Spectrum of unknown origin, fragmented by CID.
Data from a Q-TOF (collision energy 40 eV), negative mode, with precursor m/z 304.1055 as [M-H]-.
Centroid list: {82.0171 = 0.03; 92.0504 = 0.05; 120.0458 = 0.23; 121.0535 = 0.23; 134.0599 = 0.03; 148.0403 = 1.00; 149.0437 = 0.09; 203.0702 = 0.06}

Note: [M-H]- assumed; M = 304.1055 + 1.0073 = 305.1128 Da.
Mass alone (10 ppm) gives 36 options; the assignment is C13H15N5O4, error +1.2 ppm, RDBE 9.
Observed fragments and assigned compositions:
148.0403 C8H6NO2-, loss of C5H8N4O2
120.0458 C7H6NO-, loss of C6H8N4O3
92.0504 C6H6N-, loss of C7H8N4O4
Which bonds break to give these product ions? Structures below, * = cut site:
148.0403 *Oc1ccc(NC(*)=O)c(C)c1
120.0458 *Nc1ccc(O*)cc1C
It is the C13H15N5O4 compound drawn as COC(=O)COc1ccc(NC(=O)Cn2cnnn2)c(C)c1.
